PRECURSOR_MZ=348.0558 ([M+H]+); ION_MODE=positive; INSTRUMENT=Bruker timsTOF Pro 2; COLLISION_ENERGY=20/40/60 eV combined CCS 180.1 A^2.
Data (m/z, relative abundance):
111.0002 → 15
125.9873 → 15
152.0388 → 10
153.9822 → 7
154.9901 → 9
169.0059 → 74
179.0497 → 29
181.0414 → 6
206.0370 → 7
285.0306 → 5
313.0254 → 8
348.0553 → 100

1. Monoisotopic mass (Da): 347.0473
2. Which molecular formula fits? C16H11ClFN3O3
3. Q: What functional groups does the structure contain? amide, methoxy, benzene ring, pyrimidine, aryl fluoride, aryl chloride
4. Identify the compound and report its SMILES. c1(NC(=O)c2cc(Cl)ccc2OC)cc2c(=O)[nH]cnc2cc1F
